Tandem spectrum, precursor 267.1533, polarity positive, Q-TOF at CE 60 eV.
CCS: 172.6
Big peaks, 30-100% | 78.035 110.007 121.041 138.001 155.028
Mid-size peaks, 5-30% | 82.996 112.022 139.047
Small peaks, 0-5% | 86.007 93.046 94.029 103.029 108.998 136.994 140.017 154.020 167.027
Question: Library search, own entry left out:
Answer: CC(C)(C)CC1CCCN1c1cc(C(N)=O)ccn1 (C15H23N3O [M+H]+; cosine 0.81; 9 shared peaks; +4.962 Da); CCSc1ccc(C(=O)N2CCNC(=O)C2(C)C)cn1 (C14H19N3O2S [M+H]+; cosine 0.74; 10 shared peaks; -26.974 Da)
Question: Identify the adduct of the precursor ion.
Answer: [M+H]+
Question: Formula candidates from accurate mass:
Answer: C14H22N2OS (+2.8 ppm), C19H19F (-4.0 ppm), C13H27ClOS (-4.1 ppm), C10H22N2O6 (-6.6 ppm); 15 CHNOPSFCl formulas within 10 ppm
Question: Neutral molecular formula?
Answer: C14H22N2OS
Question: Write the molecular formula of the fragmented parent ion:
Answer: C14H23N2OS+
Question: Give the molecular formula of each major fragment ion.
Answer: 155.028 C6H7N2OS+, 110.007 C5H4NS+, 78.035 C5H4N+
Question: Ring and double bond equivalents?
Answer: 5
Question: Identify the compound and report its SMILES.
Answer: CCSc1ccc(C(=O)NC(C)C(C)(C)C)cn1
